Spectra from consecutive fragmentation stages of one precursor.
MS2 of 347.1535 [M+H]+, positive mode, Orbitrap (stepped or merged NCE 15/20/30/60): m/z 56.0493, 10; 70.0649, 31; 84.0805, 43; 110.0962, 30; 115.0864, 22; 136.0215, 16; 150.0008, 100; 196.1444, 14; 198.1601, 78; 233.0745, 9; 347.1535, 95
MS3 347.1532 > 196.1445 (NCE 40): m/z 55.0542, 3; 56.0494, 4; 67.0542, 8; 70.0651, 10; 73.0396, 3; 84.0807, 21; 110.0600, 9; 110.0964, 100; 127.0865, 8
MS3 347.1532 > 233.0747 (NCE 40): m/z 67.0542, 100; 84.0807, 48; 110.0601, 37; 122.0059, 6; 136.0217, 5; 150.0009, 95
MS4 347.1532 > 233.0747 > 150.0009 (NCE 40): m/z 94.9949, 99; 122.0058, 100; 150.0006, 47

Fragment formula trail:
C17H23N4O2S+ -(C7H5NOS)-> C10H18N3O+
C17H23N4O2S+ -(C5H10N2O)-> C12H13N2OS+ -(C5H9N)-> C7H4NOS+
1. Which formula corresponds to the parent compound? C17H22N4O2S
2. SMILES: O=C(N)C1CCCN1C1CCN(C(=O)c2cc3ccsc3[nH]2)CC1
